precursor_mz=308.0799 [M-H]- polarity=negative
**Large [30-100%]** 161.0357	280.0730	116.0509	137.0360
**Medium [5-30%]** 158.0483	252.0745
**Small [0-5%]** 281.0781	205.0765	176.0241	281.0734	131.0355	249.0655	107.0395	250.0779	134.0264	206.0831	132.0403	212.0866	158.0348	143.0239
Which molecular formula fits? C15H11N5O3. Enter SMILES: O=C(Nc1cccc([N+](=O)[O-])c1)c1cn(-c2ccccc2)nn1. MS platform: Bruker timsTOF Pro 2. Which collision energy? 20 eV. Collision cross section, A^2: 175.0.
